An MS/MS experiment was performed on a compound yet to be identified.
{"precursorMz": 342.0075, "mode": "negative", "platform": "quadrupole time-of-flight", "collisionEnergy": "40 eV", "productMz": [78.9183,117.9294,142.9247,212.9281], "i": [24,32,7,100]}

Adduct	[M-H]-
Formula	C10H13BrF3N3O2
Smiles	FC(F)(F)c1[nH]nc(C(=O)NC(C)C(O)CC)c1Br
